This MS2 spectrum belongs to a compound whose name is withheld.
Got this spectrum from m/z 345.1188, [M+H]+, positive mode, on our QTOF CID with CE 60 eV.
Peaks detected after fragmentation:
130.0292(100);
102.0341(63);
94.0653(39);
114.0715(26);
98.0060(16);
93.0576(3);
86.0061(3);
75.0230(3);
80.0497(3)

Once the [M+H]+ adduct is accounted for, M = 345.1188 - 1.0073 = 344.1115 Da.
Accurate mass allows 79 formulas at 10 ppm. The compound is C17H17FN4OS (+2.4 ppm, 11 rings plus double bonds).
With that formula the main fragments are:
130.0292 C8H4NO+, loss of C9H14FN3S
114.0715 C6H9FN+, loss of C11H9N3OS
102.0341 C7H4N+, loss of C10H14FN3OS
98.0060 C4H4NS+, loss of C13H14FN3O
94.0653 C6H8N+, loss of C11H10FN3OS
The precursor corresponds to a C17H17FN4OS species with structure C(NC(=O)c1ccc(C#N)cc1)C1CC(F)CN1Cc1nccs1.
